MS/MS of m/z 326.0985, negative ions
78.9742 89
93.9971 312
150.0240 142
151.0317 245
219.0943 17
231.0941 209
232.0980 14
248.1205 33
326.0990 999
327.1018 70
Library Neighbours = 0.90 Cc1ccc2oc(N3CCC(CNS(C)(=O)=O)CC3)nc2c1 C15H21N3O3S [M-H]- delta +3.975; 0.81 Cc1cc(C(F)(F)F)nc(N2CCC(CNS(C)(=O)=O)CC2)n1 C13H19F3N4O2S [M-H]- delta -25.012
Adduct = [M-H]-
Candidate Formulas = C8H17F4N3O6 (+1.3 ppm), C14H18FN3O3S (+1.5 ppm), C11H16F3N3O5 (+4.8 ppm), C7H18F4N5O3P (-7.8 ppm); 56 CHNOPSFCl formulas within 10 ppm
Formula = C14H18FN3O3S
Fragments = 231.0941 C13H12FN2O-; 151.0317 C7H4FN2O-; 93.9971 CH4NO2S-
Groups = sulfonamide; benzene ring; piperidine; aryl fluoride
Smiles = Fc1ccc2oc(N3CCC(CNS(C)(=O)=O)CC3)nc2c1
Instrument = Bruker timsTOF Pro 2
Collision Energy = 20/40/60 eV combined
Ccs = 181.5
